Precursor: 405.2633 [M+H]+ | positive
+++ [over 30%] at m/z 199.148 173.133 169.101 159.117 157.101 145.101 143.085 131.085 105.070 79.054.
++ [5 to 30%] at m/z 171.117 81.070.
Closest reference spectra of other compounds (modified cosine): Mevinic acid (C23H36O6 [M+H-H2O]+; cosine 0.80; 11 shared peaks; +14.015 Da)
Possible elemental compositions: C14H34F2N6O5 (+0.4 ppm), C24H36O5 (-0.6 ppm), C17H33FN6O4 (+3.2 ppm); 18 CHNOPSFCl formulas within 5 ppm
Which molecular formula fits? C24H36O5
Main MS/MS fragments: 199.148 C15H19+; 173.133 C13H17+; 169.101 C13H13+; 159.117 C12H15+; 145.101 C11H13+; 143.085 C11H11+; 131.085 C10H11+; 79.054 C6H7+
Loss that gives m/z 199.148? C9H18O5
State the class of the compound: Delta valerolactones
Natural-product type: Polyketides > Cyclic polyketides > Monacolins and Monacolin derivatives
Which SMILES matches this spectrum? CCC(C)C(=O)OC1CC(C)C=C2C=CC(C)C(CCC3CC(O)CC(=O)O3)C21
Library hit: lovastatin
Occurrence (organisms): Aspergillus terreus, Monascus ruber and 3 more
Instrument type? Orbitrap ID-X
Which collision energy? 60% (normalized)
